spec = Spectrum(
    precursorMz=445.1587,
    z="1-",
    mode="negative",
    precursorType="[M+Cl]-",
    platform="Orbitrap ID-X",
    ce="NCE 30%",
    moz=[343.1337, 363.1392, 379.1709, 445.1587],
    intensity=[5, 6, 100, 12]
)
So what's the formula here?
C22H28F2O5
Predicted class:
Hydroxysteroids
Suggested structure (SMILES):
C1(F)CC2C3CC(C)C(O)(C(=O)CO)C3(C)CC(O)C2(F)C2(C)C=CC(=O)C=C12
